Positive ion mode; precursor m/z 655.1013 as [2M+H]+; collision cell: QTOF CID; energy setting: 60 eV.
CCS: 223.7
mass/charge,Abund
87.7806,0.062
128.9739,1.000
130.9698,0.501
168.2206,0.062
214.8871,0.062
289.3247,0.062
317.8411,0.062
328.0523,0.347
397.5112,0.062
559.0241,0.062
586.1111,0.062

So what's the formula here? C15H12ClF2NO3. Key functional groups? amide, alcohol, benzene ring, pyrrolidine, furan, aryl fluoride, aryl chloride. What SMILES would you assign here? O=C(c1ccoc1Cl)N1CC(O)CC1c1ccc(F)c(F)c1.
